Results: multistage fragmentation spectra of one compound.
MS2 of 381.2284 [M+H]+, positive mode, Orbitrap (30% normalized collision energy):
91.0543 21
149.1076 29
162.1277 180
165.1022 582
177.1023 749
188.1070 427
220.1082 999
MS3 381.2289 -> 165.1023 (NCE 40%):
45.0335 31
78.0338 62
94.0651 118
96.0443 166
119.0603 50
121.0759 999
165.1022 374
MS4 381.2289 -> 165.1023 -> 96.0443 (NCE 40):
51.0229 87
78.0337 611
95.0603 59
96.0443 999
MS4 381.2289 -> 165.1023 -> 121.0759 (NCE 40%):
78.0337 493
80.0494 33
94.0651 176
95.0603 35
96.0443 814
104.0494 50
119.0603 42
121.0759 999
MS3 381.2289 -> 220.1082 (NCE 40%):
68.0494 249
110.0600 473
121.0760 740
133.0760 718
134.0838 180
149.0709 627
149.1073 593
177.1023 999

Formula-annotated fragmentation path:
C22H29N4O2+ -(C13H16N2O)-> C9H13N2O+ -(C4H7N)-> C5H6NO+
C22H29N4O2+ -(C13H16N2O)-> C9H13N2O+ -(C2H4O)-> C7H9N2+
C22H29N4O2+ -(C11H15N)-> C11H14N3O2+
formula	C22H28N4O2
smiles	O=C(NCc1cccnc1N1CCOCC1)N1CCCC1Cc1ccccc1
